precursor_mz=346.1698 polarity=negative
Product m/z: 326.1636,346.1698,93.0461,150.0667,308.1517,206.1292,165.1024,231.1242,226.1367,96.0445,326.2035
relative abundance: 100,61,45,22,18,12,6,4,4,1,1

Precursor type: [M-H]-. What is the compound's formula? C17H22FN5O2. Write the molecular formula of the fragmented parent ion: C17H21FN5O2-. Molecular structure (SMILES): Cc1cc(CN2CC(F)CC2CN(C)C(=O)Nc2cccnc2)on1. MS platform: Bruker timsTOF Pro 2. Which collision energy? 20 eV. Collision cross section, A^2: 179.1.
